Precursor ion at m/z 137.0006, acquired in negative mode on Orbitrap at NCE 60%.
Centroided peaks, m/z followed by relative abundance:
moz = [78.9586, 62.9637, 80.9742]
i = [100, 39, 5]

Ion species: [M-H]-. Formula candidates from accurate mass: C3H7O4P (-2.3 ppm), C4H7ClO3 (-3.6 ppm). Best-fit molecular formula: C3H7O4P. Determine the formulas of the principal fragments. 80.9742 H2O3P-; 78.9586 O3P-; 62.9637 O2P-. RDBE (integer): 1. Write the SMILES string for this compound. OP(=O)(O)C1OC1C. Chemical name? Fosfomycin. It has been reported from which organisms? Streptomyces wedmorensis, Streptomyces fradiae and others.
